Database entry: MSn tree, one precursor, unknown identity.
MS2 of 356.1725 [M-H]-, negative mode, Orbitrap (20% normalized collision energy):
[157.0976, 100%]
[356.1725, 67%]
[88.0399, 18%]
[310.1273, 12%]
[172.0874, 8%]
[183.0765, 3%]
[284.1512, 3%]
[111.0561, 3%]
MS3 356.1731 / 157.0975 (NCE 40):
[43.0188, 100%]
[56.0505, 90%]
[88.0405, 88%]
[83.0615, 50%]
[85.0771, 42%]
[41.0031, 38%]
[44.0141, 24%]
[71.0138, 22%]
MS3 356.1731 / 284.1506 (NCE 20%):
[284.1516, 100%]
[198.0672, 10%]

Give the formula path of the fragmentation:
C18H22N5O3-, minus C11H9N3O gives C7H13N2O2-
C18H22N5O3-, minus C3H4O2 gives C15H18N5O-
What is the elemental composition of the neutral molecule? C18H23N5O3
Top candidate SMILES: Cc1ccn(-c2ccccc2NC(=O)N2CCN(C(=O)C(C)O)CC2)n1
